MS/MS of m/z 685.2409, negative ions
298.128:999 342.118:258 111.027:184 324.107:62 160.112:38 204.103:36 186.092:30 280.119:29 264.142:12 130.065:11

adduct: [2M-H]-
formula: C19H21NO3S
smiles: C1(CCC(=O)O)Cc2ccccc2N(C(=O)c2cc(C)sc2C)C1
instrument: Bruker timsTOF Pro 2
collision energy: 60 eV
ccs: 253.9
